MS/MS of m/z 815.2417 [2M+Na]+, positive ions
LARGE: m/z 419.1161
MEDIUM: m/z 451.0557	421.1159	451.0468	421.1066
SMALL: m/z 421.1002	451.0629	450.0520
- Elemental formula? C20H20N4O3S
- Determine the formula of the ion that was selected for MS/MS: C40H40N8NaO6S2+
- Rings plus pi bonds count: 13
- MS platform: Bruker timsTOF Pro 2
- Which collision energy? 60 eV
- CCS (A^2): 269.8
